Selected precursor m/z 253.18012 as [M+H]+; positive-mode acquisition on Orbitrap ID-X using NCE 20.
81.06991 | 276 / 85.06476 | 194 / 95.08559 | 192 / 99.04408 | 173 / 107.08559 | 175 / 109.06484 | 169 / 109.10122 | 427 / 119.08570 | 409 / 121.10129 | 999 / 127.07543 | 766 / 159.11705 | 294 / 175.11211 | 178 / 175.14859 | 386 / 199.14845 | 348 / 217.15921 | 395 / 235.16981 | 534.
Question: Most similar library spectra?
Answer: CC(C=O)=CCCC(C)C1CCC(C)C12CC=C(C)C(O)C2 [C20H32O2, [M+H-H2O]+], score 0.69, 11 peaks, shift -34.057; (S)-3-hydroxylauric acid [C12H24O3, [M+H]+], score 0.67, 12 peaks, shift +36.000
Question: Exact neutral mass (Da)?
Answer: 252.1725
Question: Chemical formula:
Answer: C15H24O3
Question: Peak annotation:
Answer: 235.16981 C15H23O2+; 217.15921 C15H21O+; 175.14859 C13H19+; 159.11705 C12H15+; 127.07543 C7H11O2+; 121.10129 C9H13+; 119.08570 C9H11+; 109.10122 C8H13+
Question: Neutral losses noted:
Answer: H2O (water) to 235.16981; H4O2 (two waters) to 217.15921
Question: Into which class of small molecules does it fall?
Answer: Fatty acids and conjugates
Question: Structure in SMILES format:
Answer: C(C)(C)C(C=CC(=C)CCC(C)=O)CCC(=O)O
